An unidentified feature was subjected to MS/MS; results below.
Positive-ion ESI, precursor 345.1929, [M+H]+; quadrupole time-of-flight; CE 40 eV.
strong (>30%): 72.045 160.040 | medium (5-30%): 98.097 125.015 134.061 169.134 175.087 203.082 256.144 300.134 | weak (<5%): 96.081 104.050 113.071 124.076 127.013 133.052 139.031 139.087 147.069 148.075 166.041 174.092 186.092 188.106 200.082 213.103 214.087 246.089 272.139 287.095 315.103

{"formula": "C18H24N4O3", "smiles": "Cc1ccc2oc(C(=O)N3CCN(C(=O)N(C)C)CC3(C)C)cc2n1"}
